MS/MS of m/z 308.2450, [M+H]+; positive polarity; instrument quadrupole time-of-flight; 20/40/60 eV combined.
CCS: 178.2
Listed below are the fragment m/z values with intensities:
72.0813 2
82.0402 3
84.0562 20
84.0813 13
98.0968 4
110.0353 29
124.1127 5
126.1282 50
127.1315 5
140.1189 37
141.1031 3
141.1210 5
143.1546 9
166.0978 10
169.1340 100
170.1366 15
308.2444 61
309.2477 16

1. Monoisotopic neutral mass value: 307.2372
2. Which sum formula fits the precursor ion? C16H30N5O+
3. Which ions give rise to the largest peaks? 169.1340 C9H17N2O+, 140.1189 C7H14N3+, 126.1282 C8H16N+, 110.0353 C4H4N3O+, 84.0562 C3H6N3+
4. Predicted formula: C16H29N5O
5. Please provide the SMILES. CCCN1CCC(NC(=O)Nc2ccnn2C(C)CC)CC1
